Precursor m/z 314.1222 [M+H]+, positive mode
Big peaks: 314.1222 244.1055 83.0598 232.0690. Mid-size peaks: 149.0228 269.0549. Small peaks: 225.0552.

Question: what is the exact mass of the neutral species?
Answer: 313.1150
Question: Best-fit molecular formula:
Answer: C13H14F3N5O
Question: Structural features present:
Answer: amide; imidazole; pyrimidine; trifluoromethyl
Question: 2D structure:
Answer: Cc1nc(C(=O)NCCn2ccnc2C)cc(C(F)(F)F)n1
Question: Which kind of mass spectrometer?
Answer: Orbitrap ID-X
Question: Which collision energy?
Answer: 20% (normalized)
